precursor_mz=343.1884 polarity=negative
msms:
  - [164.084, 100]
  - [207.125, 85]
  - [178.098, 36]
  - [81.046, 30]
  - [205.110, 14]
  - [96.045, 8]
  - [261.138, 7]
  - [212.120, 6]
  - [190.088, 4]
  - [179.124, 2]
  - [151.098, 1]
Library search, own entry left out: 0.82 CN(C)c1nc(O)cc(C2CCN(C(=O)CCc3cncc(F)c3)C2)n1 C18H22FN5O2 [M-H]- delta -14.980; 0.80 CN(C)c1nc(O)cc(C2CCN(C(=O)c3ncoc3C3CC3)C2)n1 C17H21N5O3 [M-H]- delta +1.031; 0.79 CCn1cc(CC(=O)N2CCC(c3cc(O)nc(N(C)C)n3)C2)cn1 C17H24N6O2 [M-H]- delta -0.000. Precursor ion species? [M-H]-. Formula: C17H24N6O2. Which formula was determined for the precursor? C17H23N6O2-. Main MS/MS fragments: 207.125 C10H15N4O-; 205.110 C10H13N4O-; 178.098 C9H12N3O-; 164.084 C8H10N3O-; 96.045 C5H6NO-; 81.046 C4H5N2-. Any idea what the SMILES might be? Cc1cnn(CCC(=O)N2CCC(c3cc(O)nc(N(C)C)n3)C2)c1. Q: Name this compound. 1-{3-[2-(dimethylamino)-6-hydroxypyrimidin-4-yl]pyrrolidin-1-yl}-3-(4-methyl-1H-pyrazol-1-yl)propan-1-one. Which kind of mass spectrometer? Bruker timsTOF Pro 2. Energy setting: 60 eV. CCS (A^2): 200.3.
